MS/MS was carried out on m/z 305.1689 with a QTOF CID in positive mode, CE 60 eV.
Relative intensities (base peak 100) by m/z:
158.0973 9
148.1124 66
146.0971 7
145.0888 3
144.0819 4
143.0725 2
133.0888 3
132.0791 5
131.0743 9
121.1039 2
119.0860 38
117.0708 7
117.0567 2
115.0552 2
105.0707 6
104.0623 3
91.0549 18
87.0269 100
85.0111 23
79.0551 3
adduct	[M+H]+
neutral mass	304.1609
precursor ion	C17H25N2OS+
formula	C17H24N2OS
smiles	Cc1cc(C)c(N2CCC(NC3CCSC3)C2=O)c(C)c1
